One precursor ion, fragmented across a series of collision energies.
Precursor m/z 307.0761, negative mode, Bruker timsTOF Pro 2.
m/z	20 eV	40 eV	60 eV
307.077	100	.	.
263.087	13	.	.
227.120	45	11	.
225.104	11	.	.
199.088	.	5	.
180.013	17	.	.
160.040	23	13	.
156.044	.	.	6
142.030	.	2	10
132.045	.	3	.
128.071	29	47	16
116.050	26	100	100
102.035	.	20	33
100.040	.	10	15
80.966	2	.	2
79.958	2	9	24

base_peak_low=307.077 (C14H15N2O4S-); base_peak_high=116.050 (C8H6N-)
ADDUCT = [M-H]-
FRAGMENTS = 263.087 C13H15N2O2S-; 180.013 C8H6NO2S-; 128.071 C6H10NO2-; 116.050 C8H6N-; 102.035 C7H4N-; 100.040 C4H6NO2-; 79.958 O3S-
FORMULA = C14H16N2O4S
SMILES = O=S(=O)(Cc1cccc(C#N)c1)N(CC(=O)O)C1CCC1
NAME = 2-[N-cyclobutyl(3-cyanophenyl)methanesulfonamido]acetic acid
